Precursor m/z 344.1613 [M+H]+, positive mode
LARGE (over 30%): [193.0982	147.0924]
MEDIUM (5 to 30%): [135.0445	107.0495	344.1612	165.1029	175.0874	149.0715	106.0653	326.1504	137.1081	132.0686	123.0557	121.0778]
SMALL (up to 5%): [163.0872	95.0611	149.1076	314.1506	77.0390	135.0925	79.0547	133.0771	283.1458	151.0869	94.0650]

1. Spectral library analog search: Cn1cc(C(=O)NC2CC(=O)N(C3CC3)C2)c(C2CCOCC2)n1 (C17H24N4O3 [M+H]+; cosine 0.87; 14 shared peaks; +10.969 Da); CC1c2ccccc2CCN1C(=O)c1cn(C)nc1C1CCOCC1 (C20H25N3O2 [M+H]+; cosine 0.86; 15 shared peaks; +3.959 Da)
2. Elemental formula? C18H21N3O4
3. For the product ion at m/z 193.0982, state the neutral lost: C8H9NO2
4. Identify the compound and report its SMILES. Cn1cc(C(=O)NCc2ccc(C(=O)O)cc2)c(C2CCOCC2)n1
5. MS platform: Bruker timsTOF Pro 2
6. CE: 20/40/60 eV combined
7. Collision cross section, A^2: 187.7
